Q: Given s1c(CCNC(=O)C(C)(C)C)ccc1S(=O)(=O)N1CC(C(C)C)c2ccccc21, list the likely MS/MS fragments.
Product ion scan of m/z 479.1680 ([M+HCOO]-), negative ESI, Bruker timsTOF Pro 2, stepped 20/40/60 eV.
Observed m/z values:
# Product m/z	intensity	assignment
479.1667	192
433.1620	866	C22H29N2O3S2-
320.0783	710	C16H18NO2S2-
256.1169	31
224.0752	465	C11H14NO2S-
208.0803	51	C11H14NOS-
160.1132	999	C11H14N-
159.9657	117	C5H4O2S2-
158.0982	47	C11H12N-
100.0773	185	C5H10NO-
96.0039	59	C5H4S-
CCS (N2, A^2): 205.1
